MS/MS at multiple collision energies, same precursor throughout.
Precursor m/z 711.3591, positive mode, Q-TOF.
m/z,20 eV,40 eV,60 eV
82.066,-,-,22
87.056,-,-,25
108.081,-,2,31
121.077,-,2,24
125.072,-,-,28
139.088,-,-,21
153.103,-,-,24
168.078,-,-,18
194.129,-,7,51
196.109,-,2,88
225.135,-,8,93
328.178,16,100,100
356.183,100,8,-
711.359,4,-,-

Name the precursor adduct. [2M+H]+
Main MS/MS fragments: 356.183 C17H22N7O2+; 196.109 C9H14N3O2+; 194.129 C10H16N3O+; 168.078 C7H10N3O2+; 153.103 C8H13N2O+; 139.088 C7H11N2O+; 125.072 C6H9N2O+; 121.077 C7H9N2+
Write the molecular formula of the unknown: C17H21N7O2
SMILES: O=C(Cn1nnc(-c2ccccc2)n1)N1CCC(N2CCNC2=O)CC1
Name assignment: 1-{1-[2-(5-phenyl-2H-1,2,3,4-tetrazol-2-yl)acetyl]piperidin-4-yl}imidazolidin-2-one
